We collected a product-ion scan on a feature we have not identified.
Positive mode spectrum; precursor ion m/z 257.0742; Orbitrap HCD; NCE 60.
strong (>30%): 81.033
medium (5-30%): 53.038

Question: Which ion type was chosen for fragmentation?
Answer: [M+H]+
Question: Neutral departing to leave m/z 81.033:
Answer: C9H8N2S
Question: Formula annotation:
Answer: C14H12N2OS
Question: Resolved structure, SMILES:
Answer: S=c1[nH]cc(-c2ccccc2)n1Cc1ccco1
